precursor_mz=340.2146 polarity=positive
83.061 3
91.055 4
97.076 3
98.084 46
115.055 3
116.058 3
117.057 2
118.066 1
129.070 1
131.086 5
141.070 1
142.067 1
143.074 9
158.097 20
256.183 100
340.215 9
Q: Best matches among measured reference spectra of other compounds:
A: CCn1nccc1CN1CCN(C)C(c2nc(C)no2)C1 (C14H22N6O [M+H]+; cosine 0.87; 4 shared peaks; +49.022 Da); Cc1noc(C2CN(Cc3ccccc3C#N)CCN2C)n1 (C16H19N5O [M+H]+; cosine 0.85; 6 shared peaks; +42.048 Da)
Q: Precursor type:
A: [M+H]+
Q: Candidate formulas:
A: C19H25N5O (+4.2 ppm), C14H25F4N5 (+8.0 ppm), C18H29NO5 (+8.1 ppm); 21 CHNOPSFCl formulas within 10 ppm
Q: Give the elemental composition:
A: C19H25N5O
Q: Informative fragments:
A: 91.055 = benzyl/tropylium
Q: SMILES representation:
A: Cc1noc(C2CN(Cc3ccccc3C(C)(C)C#N)CCN2C)n1
Q: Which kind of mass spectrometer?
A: Bruker timsTOF Pro 2
Q: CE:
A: 20/40/60 eV combined
